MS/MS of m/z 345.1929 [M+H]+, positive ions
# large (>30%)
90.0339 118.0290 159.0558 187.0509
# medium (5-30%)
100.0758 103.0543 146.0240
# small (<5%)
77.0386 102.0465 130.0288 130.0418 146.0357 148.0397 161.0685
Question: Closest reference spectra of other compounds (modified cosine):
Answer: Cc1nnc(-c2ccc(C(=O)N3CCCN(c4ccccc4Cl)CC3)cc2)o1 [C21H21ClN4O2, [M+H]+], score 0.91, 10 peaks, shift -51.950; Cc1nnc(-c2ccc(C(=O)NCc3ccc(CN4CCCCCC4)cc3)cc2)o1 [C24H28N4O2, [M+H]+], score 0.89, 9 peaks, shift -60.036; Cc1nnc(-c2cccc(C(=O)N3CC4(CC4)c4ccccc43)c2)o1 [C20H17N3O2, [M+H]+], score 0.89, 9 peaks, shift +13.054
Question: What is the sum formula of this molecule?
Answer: C18H24N4O3
Question: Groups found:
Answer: amide; tertiary amine; benzene ring; morpholine
Question: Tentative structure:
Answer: Cc1nnc(-c2cccc(C(=O)NC(C)CCN3CCOCC3)c2)o1
Question: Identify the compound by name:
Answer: 3-(5-methyl-1,3,4-oxadiazol-2-yl)-N-[4-(morpholin-4-yl)butan-2-yl]benzamide
Question: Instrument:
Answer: Bruker timsTOF Pro 2
Question: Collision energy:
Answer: 60 eV
Question: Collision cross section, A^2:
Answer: 190.2
